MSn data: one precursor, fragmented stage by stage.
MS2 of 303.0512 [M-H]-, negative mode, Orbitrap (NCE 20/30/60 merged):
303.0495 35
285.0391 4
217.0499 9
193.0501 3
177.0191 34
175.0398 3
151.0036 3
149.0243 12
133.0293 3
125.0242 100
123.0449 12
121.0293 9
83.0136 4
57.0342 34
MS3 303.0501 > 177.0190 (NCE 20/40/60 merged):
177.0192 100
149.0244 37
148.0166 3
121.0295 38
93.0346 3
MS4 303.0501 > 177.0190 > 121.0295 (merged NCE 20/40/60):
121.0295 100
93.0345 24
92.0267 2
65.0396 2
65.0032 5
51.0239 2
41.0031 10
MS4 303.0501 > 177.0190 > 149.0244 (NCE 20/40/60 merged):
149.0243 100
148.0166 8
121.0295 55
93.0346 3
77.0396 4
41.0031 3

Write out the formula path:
C15H11O7- -(C6H6O3)-> C9H5O4- -(C2O2)-> C7H5O2-
C15H11O7- -(C6H6O3)-> C9H5O4- -(CO)-> C8H5O3-
FORMULA	C15H12O7
CLASS	Flavonoids / Flavans
NP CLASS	Shikimates and Phenylpropanoids; Flavonoids
SMILES	O=C1c2c(O)cc(O)cc2OC(c2c(O)cccc2O)C1O
